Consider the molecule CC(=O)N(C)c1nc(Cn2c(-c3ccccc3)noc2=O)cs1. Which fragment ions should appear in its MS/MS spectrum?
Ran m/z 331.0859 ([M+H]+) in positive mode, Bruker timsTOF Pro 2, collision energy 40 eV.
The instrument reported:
mass_to_charge:83.062; int:88
mass_to_charge:86.006; int:72; annotation:C3H4NS+
mass_to_charge:100.022; int:105; annotation:C4H6NS+
mass_to_charge:127.033; int:1000; annotation:C5H7N2S+
mass_to_charge:128.018; int:342
mass_to_charge:169.043; int:134; annotation:C7H9N2OS+
